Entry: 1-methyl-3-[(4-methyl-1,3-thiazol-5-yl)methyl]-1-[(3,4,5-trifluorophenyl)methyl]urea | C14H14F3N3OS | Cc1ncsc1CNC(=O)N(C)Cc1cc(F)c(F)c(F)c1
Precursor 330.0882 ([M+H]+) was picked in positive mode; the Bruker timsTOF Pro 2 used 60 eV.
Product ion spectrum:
productMz = 86.0066, ab = 0.07; productMz = 100.0221, ab = 0.05, label = C4H6NS+; productMz = 112.0221, ab = 0.28, label = C5H6NS+; productMz = 113.0298, ab = 1.00; productMz = 125.0201, ab = 0.05, label = C7H3F2+; productMz = 145.0265, ab = 0.37, label = C7H4F3+; productMz = 155.0279, ab = 0.67, label = C6H7N2OS+.
